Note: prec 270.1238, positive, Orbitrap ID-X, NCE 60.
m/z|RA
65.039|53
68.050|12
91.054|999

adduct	[M+H]+
formula	C15H15N3O2
rdbe	10
smiles	O=C(NCc1ccccc1)c1cc(=O)[nH]c(C2CC2)n1
